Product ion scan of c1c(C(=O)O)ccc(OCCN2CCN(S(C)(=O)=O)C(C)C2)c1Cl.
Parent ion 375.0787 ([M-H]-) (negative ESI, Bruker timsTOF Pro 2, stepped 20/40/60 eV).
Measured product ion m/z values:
375.0777|100 <C15H20ClN2O5S->
126.9951|37 <C6H4ClO->
78.9854|10 <CH3O2S->
177.0701|2 <C6H13N2O2S->
262.1279|2
Collision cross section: 200.7
